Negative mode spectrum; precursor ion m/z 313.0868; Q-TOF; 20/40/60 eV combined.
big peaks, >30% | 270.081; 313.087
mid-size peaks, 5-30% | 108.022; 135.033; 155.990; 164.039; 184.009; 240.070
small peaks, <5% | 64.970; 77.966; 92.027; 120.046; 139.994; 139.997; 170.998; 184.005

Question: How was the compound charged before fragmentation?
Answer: [M-H]-
Question: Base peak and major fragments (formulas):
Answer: 270.081 C12H16NO4S-, 240.070 C11H14NO3S-, 184.009 C7H6NO3S-, 164.039 C5H10NO3S-, 135.033 C7H5NO2-
Question: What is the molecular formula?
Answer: C13H18N2O5S
Question: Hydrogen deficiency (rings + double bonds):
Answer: 6
Question: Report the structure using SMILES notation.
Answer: c1c(S(=O)(=O)NCC2CCOC2)ccc(OC)c1C(N)=O
Question: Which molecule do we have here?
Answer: 2-methoxy-5-{[(oxolan-3-yl)methyl]sulfamoyl}benzamide
